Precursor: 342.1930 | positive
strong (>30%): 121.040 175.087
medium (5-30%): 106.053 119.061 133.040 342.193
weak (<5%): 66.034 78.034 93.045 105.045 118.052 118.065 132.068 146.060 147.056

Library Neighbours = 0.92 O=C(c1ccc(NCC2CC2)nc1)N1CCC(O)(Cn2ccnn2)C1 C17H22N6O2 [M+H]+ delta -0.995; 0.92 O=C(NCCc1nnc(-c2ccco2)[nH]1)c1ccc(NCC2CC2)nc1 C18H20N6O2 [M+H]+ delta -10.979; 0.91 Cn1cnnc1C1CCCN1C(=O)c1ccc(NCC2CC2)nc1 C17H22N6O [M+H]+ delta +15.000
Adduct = [M+H]+
Formula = C18H23N5O2
Precursor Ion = C18H24N5O2+
Rdbe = 10
Groups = amide, methoxy, pyridine, pyrrolidine, imidazole
Name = N-(cyclopropylmethyl)-5-[(4R)-2-(1H-imidazol-2-yl)-4-methoxypyrrolidine-1-carbonyl]pyridin-2-amine
Smiles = COC1CC(c2ncc[nH]2)N(C(=O)c2ccc(NCC3CC3)nc2)C1
Instrument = Bruker timsTOF Pro 2
Collision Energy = 20/40/60 eV combined
Ccs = 190.8
